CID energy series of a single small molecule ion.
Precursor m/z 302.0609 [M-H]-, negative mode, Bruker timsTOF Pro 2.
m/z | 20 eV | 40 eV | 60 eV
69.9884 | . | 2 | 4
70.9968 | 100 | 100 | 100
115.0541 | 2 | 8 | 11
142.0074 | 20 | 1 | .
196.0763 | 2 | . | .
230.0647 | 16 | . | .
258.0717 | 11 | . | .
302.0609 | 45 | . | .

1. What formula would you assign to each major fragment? 258.0717 C13H12N3OS-, 142.0074 C4H4N3OS-, 115.0541 C9H7-
2. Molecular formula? C14H13N3O3S
3. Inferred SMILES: C(=O)(O)C1CC(NC(=O)c2snnc2C)c2ccccc21
